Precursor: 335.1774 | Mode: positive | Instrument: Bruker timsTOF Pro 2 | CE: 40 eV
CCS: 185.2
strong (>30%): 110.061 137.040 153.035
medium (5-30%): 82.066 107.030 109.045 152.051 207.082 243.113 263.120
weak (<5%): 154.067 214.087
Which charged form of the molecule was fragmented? [M+H]+. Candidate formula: C18H23FN2O3. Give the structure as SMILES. O=C1CCC(CCNC(=O)c2ccc(F)c(COCC3CC3)c2)N1.
